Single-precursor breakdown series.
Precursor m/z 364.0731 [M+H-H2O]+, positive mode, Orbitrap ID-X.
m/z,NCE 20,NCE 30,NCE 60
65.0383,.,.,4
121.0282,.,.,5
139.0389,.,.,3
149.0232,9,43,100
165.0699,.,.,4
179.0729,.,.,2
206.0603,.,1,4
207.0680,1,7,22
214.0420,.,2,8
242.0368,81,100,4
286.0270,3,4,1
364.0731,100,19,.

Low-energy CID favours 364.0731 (C21H15ClNO3+), whereas high-energy CID favours 149.0232 (C8H5O3+).
- Exercise: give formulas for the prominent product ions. 242.0368 C14H9ClNO+; 207.0680 C14H9NO+; 149.0232 C8H5O3+
- Which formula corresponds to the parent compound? C21H16ClNO4
- Proposed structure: O=C(Nc1ccc(Cl)cc1C(O)c1ccccc1)c1ccc2c(c1)OCO2
